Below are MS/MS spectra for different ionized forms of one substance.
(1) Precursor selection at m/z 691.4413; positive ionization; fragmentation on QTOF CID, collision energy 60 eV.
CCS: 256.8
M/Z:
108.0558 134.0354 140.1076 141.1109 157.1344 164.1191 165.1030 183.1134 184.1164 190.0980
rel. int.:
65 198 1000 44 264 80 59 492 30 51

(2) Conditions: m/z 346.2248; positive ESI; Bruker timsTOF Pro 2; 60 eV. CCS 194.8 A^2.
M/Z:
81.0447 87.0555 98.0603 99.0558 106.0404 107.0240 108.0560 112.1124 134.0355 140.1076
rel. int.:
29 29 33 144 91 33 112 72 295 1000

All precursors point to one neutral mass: 345.2170 from 691.4413 as [2M+H]+, 345.2175 from 346.2248 as [M+H]+.
{"formula": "C18H27N5O2", "fragments": "from the [M+H]+ precursor, 140.1076 C8H14NO+; 134.0355 C6H4N3O+; 108.0560 C5H6N3+; 106.0404 C5H4N3+; 99.0558 C4H7N2O+", "smiles": "CC(C)(C)n1cc(C#N)cc1NC(=O)NCCN1CCCCCC1=O"}
